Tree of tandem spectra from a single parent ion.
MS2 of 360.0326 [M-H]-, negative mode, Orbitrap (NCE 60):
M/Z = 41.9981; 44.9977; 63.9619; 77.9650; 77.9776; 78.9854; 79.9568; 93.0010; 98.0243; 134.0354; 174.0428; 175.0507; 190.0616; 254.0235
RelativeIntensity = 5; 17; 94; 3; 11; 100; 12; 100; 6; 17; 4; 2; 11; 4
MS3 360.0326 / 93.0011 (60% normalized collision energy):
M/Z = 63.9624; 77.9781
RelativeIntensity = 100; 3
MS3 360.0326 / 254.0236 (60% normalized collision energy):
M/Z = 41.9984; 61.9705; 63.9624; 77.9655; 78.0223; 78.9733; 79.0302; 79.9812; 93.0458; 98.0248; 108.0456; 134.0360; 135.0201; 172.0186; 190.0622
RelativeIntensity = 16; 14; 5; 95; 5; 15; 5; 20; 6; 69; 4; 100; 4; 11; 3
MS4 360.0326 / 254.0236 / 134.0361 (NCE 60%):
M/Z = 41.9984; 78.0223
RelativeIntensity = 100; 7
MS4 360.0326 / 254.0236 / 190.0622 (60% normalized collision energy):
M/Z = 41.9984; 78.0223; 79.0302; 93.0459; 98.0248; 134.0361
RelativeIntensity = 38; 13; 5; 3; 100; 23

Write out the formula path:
C12H14N3O6S2-, minus C10H9N3O4S gives C2H5O2S-
C12H14N3O6S2-, minus C3H6O2S gives C9H8N3O4S-
FORMULA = C12H15N3O6S2
SMILES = CS(=O)(=O)CCNS(=O)(=O)c1ccc(N2C(=O)CCC2=O)nc1
